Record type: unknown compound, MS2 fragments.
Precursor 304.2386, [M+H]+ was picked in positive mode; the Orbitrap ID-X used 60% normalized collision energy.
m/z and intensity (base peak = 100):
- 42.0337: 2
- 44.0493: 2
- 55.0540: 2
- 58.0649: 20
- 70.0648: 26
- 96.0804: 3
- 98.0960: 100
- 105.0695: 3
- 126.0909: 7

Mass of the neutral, [M+H]+ basis: 304.2386 - 1.0073 = 303.2313 Da
Got 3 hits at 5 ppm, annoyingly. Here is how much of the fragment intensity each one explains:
C18H29N3O +0.9 ppm, 100%
C15H30FN3O2 -2.9 ppm, 98%
C16H34NO2P -4.6 ppm, 98%
Best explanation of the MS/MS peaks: C18H29N3O (+0.9 ppm, RDBE 6).
Going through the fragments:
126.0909 C7H12NO+, loss of C11H18N2
98.0960 C6H12N+, loss of C12H18N2O
70.0648 C4H8N+, loss of C14H22N2O
58.0649 C3H8N+, loss of C15H22N2O
Assign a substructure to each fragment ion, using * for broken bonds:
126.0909 *C(=O)C1CCCN(C)C1
98.0960 *C1CCCN(C)C1
Verdict: CN(C)C(CNC(=O)C1CCCN(C)C1)c1ccc(C)cc1 (formula C18H29N3O).
